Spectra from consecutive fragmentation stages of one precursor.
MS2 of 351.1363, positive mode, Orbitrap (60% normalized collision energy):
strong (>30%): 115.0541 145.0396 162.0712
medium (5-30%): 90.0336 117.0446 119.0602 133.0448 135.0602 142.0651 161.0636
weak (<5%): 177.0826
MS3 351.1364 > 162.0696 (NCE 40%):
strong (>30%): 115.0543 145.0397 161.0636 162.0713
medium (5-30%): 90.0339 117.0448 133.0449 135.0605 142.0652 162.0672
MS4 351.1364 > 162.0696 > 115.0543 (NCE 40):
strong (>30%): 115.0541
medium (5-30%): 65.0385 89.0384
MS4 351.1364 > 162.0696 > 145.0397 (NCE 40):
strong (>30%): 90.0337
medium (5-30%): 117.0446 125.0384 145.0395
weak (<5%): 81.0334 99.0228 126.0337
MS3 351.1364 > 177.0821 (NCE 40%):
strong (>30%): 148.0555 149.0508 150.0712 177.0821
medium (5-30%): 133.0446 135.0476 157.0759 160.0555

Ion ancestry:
C18H16FN6O+ -(C8H6N4O)-> C10H10FN2+
Question: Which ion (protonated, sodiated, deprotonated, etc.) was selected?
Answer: [M+H]+
Question: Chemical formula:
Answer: C18H15FN6O
Question: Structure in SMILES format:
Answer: C(Cc1c[nH]c2ccc(F)cc12)NC(=O)c1ccccc1-n1cnnn1
